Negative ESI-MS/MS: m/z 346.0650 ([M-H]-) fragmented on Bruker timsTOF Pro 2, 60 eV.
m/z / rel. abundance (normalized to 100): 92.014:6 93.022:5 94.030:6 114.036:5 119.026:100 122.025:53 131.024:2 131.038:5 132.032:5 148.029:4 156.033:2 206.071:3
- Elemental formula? C16H11F2N3O4
- Record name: N-{3-[4-(difluoromethoxy)phenyl]-1,2-oxazol-5-yl}-2-oxo-1,2-dihydropyridine-4-carboxamide
- Enter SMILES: O=C(Nc1cc(-c2ccc(OC(F)F)cc2)no1)c1cc[nH]c(=O)c1
